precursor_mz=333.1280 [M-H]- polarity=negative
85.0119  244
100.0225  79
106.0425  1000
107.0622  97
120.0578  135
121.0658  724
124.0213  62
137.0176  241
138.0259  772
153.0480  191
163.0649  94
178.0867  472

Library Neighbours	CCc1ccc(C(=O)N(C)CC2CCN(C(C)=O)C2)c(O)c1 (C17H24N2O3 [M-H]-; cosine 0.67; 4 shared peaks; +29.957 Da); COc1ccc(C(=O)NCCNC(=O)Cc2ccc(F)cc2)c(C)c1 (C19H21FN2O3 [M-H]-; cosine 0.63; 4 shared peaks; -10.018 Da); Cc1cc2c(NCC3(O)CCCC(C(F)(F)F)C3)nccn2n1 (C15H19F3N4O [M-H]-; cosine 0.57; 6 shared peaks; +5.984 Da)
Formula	C17H22N2O3S
Fragments	178.0867 C10H12NO2-, 163.0649 C9H9NO2-, 153.0480 C7H9N2S-, 138.0259 C6H6N2S-, 137.0176 C6H5N2S-, 121.0658 C8H9O-, 120.0578 C8H8O-, 106.0425 C7H6O-
Rdbe	8
Smiles	CCc1cccc(C(=O)N(C)Cc2csc(C(C)OC)n2)c1O
Instrument	Bruker timsTOF Pro 2
Collision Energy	60 eV
Ccs	186.3
